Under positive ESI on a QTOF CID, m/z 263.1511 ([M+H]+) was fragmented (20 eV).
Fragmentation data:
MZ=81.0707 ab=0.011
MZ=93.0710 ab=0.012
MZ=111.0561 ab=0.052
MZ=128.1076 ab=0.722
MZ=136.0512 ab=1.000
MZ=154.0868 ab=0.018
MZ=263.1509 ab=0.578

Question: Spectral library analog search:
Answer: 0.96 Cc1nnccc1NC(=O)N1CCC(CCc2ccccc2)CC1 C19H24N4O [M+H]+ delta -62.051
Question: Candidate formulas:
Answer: C10H19FN4O3 (-1.1 ppm), C13H18N4O2 (+3.2 ppm), C8H19ClN8 (+6.5 ppm), C8H18F4N4O (+8.2 ppm), C12H22O6 (+8.3 ppm); 9 CHNOPSFCl formulas within 10 ppm
Question: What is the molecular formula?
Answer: C13H18N4O2
Question: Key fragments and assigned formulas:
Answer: 136.0512 C6H6N3O+; 128.1076 C7H14NO+; 111.0561 C5H7N2O+
Question: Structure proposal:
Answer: Cc1nnccc1NC(=O)N1CC2(CCCOC2)C1
